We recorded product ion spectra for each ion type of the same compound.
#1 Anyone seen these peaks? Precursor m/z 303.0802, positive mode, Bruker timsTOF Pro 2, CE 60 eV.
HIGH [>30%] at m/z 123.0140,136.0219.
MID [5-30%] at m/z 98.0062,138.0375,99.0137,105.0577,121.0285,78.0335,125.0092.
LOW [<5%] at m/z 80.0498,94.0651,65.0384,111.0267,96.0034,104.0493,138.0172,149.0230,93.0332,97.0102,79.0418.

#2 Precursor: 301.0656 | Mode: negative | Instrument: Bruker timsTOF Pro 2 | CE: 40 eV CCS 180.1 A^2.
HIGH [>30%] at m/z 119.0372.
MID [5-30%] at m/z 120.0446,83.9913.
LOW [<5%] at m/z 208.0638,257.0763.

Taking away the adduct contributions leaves 302.0729 from 303.0802 as [M+H]+, 302.0729 from 301.0656 as [M-H]-.
FORMULA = C15H14N2O3S
FRAGMENTS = from the [M+H]+ precursor, 138.0375 C7H8NS+; 136.0219 C7H6NS+; 123.0140 C6H5NS+; 99.0137 C4H5NS+; 98.0062 C4H4NS+
SMILES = O=C(O)c1cccc(C(=O)NC(c2nccs2)C2CC2)c1
